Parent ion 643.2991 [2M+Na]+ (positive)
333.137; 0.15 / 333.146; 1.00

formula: C16H18N6O
instrument: Bruker timsTOF Pro 2
collision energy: 20 eV
